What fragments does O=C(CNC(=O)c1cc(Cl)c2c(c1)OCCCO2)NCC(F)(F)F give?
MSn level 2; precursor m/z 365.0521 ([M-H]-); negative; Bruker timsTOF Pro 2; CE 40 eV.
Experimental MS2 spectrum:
305.034 (100)
95.026 (18)
220.987 (17)
113.016 (12)
196.990 (10)
111.026 (9)
86.005 (9)
263.995 (8)
262.028 (8)
65.999 (6)
266.022 (5)
196.985 (5)
200.021 (5)
192.022 (4)
236.011 (4)
115.031 (3)
Collision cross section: 182.2
